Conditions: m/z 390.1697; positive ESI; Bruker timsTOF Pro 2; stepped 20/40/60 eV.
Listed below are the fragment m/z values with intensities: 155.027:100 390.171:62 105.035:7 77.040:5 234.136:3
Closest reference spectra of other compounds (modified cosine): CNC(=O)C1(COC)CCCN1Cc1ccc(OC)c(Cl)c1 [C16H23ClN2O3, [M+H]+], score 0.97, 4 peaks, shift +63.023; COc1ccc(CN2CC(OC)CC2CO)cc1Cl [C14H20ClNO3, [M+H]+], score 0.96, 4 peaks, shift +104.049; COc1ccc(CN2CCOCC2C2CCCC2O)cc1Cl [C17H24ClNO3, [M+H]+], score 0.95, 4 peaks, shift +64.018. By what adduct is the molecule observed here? [M+H]+. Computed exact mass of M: 389.1619. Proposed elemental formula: C19H24ClN5O2. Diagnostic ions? 77.040 = phenyl. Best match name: 4-[(3R)-3-{[(3-chloro-4-methoxyphenyl)methyl]amino}pyrrolidin-1-yl]-5,6-dimethylpyrimidine-2-carboxamide. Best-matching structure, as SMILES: COc1ccc(CNC2CCN(c3nc(C(N)=O)nc(C)c3C)C2)cc1Cl.
